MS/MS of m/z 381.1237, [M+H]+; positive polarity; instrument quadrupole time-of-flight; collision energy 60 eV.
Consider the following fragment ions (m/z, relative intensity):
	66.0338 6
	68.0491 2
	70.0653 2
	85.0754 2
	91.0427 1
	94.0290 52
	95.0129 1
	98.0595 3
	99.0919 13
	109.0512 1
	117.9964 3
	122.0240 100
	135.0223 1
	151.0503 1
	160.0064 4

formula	C16H20N4O5S
smiles	Cc1noc(C)c1S(=O)(=O)N1CCCN(C(=O)c2ccc(O)nc2)CC1
